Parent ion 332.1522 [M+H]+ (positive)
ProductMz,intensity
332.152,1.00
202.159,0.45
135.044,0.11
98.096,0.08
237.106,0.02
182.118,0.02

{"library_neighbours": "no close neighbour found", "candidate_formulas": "C18H22ClN3O (-0.7 ppm), C15H25NO5S (-1.3 ppm), C10H24Cl2FN7 (-1.5 ppm), C12H23F2NO7 (+2.0 ppm), C13H22ClF4N3 (+3.3 ppm); 19 CHNOPSFCl formulas within 5 ppm", "formula": "C18H22ClN3O", "fragments": "202.159 C14H20N+; 98.096 C6H12N+", "smiles": "c1ccccc1CCCN1CCC(Oc2ncc(Cl)cn2)CC1", "instrument": "Orbitrap ID-X", "collision_energy": "20% (normalized)"}
